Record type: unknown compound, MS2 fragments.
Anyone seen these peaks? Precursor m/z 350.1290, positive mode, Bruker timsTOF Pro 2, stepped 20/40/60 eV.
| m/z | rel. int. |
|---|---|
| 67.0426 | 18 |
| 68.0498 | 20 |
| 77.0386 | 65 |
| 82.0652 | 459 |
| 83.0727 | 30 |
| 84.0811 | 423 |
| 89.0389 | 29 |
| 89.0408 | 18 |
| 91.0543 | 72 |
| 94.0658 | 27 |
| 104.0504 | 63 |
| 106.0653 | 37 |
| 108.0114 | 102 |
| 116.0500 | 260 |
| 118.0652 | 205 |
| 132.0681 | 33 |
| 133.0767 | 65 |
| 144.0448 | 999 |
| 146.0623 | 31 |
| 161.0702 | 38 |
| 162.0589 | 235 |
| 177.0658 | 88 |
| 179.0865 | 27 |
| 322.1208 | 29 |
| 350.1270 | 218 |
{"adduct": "[M+H]+", "formula": "C15H19N5O3S", "smiles": "CS(=O)(=O)N1CCC(NC(=O)c2cn(-c3ccccc3)nn2)CC1"}
